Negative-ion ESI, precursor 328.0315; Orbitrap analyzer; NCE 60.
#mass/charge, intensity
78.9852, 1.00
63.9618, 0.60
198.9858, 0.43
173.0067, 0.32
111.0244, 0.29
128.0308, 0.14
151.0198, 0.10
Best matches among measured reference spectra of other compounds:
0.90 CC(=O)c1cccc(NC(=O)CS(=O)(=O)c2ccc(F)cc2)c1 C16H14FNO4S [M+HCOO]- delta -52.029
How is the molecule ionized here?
[M-H]-
Possible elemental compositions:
C16H12ClN3OS (-0.6 ppm), C9H9ClFN9S (+4.1 ppm), C10H14Cl2F5NO (+4.6 ppm); 41 CHNOPSFCl formulas within 5 ppm
Anyone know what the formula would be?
C16H12ClN3OS
